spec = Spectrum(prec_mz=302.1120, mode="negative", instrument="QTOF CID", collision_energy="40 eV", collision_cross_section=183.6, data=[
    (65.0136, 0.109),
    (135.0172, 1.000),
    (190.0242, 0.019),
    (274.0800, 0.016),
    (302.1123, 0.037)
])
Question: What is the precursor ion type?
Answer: [M-H]-
Question: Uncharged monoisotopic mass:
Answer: 303.1195
Question: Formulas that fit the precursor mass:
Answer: C13H16F3N3O2 (-0.6 ppm), C10H23ClFN3O2S (+3.0 ppm), C10H18ClN7O2 (-5.9 ppm); 33 CHNOPSFCl formulas within 10 ppm
Question: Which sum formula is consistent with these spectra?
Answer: C13H16F3N3O2
Question: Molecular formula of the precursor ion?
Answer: C13H15F3N3O2-
Question: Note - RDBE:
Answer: 6
Question: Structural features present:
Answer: amide; alcohol; pyrazole; trifluoromethyl
Question: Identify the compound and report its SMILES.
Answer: O=C(NCC1(C2(O)CCC2)CC1)c1cc(C(F)(F)F)n[nH]1
